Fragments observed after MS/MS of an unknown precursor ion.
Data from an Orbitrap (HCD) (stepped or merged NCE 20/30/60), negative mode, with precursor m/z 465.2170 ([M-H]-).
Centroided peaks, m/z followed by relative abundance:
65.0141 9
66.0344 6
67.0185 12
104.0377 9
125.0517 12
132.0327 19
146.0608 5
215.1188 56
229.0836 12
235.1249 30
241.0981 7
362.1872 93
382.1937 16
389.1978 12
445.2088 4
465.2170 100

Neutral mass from [M-H]-: 465.2170 + 1.0073 = 466.2243 Da.
5 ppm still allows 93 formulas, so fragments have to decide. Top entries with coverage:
C23H27FN8O2 +0.4 ppm, 100%
C24H31N6O2P -0.7 ppm, 99%
C23H35FN4OS2 +1.4 ppm, 100%
C17H33Cl2FN10 -1.7 ppm, 96%
C20H28F2N8O3 -2.1 ppm, 100%
On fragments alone C23H27FN8O2 and C20H28F2N8O3 are a draw. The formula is C23H27FN8O2 (+0.4 ppm, RDBE 14).
Proposed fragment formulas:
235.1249 C13H16FN2O-, loss of C10H10N6O
229.0836 C10H9N6O-, loss of C13H17FN2O
215.1188 C13H15N2O-, loss of C10H11FN6O
125.0517 C6H6FN2-, loss of C17H20N6O2
67.0185 C4H3O-, loss of C19H23FN8O
Correct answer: O=C(Nc1ccc(F)c(NC(=O)C2CCCCC2)c1)C1CCN(c2ccc3nnnn3n2)CC1 with formula C23H27FN8O2
Heads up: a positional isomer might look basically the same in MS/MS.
